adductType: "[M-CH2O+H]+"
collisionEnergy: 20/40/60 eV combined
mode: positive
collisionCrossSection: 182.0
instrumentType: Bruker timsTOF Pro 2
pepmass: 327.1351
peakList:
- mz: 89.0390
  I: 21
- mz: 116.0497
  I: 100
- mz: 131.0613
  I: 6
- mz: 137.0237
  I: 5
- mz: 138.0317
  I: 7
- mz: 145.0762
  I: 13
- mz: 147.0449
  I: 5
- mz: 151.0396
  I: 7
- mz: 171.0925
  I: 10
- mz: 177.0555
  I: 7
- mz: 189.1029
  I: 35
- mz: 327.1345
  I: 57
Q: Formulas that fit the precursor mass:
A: C19H20N2O5 (+3.3 ppm), C14H26FO7P (-4.6 ppm), C19H23ClF2O2 (+8.2 ppm); 77 CHNOPSFCl formulas within 10 ppm
Q: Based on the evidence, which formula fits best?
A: C19H20N2O5
Q: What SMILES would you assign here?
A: Cc1oc(CNC(=O)Cc2ccc(N3CCCC3=O)cc2)cc1C(=O)O
